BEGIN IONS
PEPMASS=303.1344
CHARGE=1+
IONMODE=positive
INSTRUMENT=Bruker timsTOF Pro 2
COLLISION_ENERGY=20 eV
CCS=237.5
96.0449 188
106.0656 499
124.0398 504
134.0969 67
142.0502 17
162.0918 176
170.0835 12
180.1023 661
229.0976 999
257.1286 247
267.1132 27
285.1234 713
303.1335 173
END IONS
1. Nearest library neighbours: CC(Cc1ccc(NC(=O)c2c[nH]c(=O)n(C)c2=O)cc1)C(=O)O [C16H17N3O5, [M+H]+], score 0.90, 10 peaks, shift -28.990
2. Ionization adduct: [M+H]+
3. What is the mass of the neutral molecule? 302.1267
4. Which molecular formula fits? C16H18N2O4
5. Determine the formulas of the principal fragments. 285.1234 C16H17N2O3+; 229.0976 C13H13N2O2+; 180.1023 C10H14NO2+; 124.0398 C6H6NO2+; 106.0656 C7H8N+
6. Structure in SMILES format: Cc1cc(CC(=O)Nc2ccc(CC(C)C(=O)O)cc2)no1
